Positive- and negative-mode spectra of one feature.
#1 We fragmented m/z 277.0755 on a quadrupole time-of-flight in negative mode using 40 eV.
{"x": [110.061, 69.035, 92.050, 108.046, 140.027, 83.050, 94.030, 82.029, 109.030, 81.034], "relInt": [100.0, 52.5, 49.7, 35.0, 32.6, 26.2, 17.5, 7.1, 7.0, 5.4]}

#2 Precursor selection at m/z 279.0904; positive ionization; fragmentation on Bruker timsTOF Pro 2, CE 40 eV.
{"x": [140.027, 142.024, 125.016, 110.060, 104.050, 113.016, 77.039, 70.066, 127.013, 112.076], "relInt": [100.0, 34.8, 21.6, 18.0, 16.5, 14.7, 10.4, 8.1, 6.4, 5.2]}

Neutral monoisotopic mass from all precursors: 278.0828 from 277.0755 as [M-H]-; 278.0831 from 279.0904 as [M+H]+.
1. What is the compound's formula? C14H15ClN2O2
2. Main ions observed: from the [M+H]+ precursor, 140.027 C7H7ClN+, 125.016 C7H6Cl+, 113.016 C6H6Cl+, 110.060 C6H8NO+, 104.050 C7H6N+
3. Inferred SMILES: Cc1ccc(NC(=O)Cc2c(C)noc2C)cc1Cl
